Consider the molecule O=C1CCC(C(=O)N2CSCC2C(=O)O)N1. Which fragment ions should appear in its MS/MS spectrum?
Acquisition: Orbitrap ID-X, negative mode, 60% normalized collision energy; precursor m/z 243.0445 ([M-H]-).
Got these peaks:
**strong (>30%)** 82.029 [C4H4NO-] 153.067 [C7H9N2O2-]
**medium (5-30%)** 41.998 [CNO-] 70.029 [C3H4NO-] 97.040 [C4H5N2O-] 98.024 [C4H4NO2-] 110.024 [C5H4NO2-] 111.032 [C5H5NO2-] 126.056 [C6H8NO2-]
**weak (<5%)** 52.019 [C3H2N-] 98.012 [C3H2N2O2-] 112.040 [C5H6NO2-]
